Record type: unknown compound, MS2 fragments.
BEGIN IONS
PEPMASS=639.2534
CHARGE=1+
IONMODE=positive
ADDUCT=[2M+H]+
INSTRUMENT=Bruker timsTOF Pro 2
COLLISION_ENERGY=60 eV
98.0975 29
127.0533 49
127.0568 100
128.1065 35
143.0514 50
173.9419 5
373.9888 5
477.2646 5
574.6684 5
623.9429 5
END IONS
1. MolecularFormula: C17H21NO3S
2. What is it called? 3-(methoxymethyl)-1-(naphthalene-1-sulfonyl)piperidine
3. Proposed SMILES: COCC1CCCN(S(=O)(=O)c2cccc3ccccc23)C1
